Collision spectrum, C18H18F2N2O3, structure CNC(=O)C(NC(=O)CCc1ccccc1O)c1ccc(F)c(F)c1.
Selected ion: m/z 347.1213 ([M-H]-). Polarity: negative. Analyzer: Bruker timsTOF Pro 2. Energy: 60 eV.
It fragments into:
[93.0145,21] C6H2F-
[93.0348,8] C6H5O-
[106.0424,7] C7H6O-
[113.0206,100] C6H3F2-
[119.0498,69] C8H7O-
[121.0656,5] C8H9O-
[144.0447,6] C9H6NO-
[147.0450,9] C9H7O2-
CCS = 177.4
